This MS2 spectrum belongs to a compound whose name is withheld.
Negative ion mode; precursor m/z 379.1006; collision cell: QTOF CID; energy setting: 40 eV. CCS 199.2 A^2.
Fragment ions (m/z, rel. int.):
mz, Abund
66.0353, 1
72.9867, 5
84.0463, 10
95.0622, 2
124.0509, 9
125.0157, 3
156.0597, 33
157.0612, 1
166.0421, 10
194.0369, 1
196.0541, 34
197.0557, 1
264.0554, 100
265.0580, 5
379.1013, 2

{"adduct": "[M-H]-", "fragments": "196.0541 C10H11ClNO-, 156.0597 C6H10N3S-, 84.0463 C4H6NO-", "formula": "C17H21ClN4O2S", "smiles": "CCCCc1nnc(NC(=O)N2CCOC(c3ccccc3Cl)C2)s1"}
